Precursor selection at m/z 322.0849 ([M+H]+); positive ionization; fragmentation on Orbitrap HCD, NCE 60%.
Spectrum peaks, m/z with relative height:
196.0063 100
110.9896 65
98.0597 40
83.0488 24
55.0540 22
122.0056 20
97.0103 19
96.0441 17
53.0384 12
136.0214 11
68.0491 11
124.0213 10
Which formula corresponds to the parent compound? C14H15N3O4S
Tentative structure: NC(=O)C1(O)CCN(C(=O)c2cc(-c3cccs3)on2)CC1
